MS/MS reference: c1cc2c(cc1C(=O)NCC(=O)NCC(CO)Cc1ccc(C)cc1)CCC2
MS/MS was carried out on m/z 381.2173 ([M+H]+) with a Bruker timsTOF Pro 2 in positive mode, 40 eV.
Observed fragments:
Strong: 145.065. Medium: 105.070 / 117.070 / 145.102 / 180.139. Weak: 115.054.
